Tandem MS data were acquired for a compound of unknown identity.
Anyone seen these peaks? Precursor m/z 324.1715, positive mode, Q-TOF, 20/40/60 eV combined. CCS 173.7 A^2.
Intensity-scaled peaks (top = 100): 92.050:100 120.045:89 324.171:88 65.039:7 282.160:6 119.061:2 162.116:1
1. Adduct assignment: [M+H]+
2. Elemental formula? C19H21N3O2
3. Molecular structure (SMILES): CC(=O)N1CC(C)CN(C(=O)c2cccnc2C)c2ccccc21
